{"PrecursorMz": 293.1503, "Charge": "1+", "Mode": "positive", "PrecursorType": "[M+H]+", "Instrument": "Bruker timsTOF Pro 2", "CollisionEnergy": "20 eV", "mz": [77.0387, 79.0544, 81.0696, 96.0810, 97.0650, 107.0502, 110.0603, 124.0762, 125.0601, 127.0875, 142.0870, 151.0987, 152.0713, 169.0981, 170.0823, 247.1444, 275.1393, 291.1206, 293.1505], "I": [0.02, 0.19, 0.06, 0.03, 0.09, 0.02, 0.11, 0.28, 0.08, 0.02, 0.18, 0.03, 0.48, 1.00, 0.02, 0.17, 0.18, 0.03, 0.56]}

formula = C15H20N2O4
groups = carboxylic acid, amide
smiles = Cc1noc(C)c1CCC(=O)NC1CC(C(=O)O)C2CC12
name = rac-(1R,2R,4S,5S)-4-[3-(3,5-dimethyl-1,2-oxazol-4-yl)propanamido]bicyclo[3.1.0]hexane-2-carboxylic acid
